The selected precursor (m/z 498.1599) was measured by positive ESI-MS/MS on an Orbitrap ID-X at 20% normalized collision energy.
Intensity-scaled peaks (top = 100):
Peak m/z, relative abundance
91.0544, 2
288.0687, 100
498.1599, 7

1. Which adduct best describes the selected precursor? [M+H]+
2. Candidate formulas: C17H32N5O6PS2 (-1.1 ppm), C26H28ClN3O3S (-2.7 ppm), C15H33ClN3O11P (-3.0 ppm); 184 CHNOPSFCl formulas within 5 ppm
3. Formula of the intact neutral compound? C26H28ClN3O3S
4. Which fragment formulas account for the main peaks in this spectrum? 288.0687 C15H14NO3S+
5. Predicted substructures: amide, aniline nitrogen, sulfonamide, benzene ring, piperazine, aryl chloride
6. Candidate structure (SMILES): Cc1ccc(Cl)cc1N1CCN(C(=O)c2ccc(N(Cc3ccccc3)S(C)(=O)=O)cc2)CC1
